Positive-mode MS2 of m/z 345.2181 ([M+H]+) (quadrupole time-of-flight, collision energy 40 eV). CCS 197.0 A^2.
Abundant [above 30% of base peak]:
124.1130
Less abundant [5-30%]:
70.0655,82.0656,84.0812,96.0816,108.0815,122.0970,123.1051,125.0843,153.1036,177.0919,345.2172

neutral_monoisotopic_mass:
344.2100
Any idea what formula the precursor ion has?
C20H29N2O3+
Annotate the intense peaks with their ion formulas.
124.1130 C8H14N+; 123.1051 C8H13N+; 108.0815 C7H10N+; 96.0816 C6H10N+; 84.0812 C5H10N+
Notable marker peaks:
84.0812 = tetrahydropyridinium (piperidine type)
Molecular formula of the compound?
C20H28N2O3
Determine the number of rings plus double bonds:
8
SMILES:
C1CC1COc1ccc(OCC(=O)NC2CCN(C3CC3)CC2)cc1
